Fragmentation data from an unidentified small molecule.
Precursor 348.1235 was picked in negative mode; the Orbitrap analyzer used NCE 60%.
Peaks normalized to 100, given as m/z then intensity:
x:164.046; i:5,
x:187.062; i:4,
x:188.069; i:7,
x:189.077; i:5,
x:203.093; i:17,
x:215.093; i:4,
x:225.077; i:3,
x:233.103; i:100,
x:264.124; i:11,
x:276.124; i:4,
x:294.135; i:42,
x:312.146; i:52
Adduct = [M+Cl]-
Formula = C16H19N5O2
Smiles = Cc1nc(N2CCOCC2)nc(C)c1NC(=O)c1ccncc1
